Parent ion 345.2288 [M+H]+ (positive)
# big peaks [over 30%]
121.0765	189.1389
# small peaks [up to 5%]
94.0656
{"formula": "C19H28N4O2", "fragments": "189.1389 C12H17N2+; 121.0765 C7H9N2+; 94.0656 C6H8N+", "smiles": "CC(=O)N1CCC(C(=O)NC2CCCc3cn(C4CCCC4)nc32)C1", "name": "1-acetyl-N-(2-cyclopentyl-4,5,6,7-tetrahydro-2H-indazol-7-yl)pyrrolidine-3-carboxamide", "instrument": "Bruker timsTOF Pro 2", "collision_energy": "40 eV", "ccs": "181.4"}
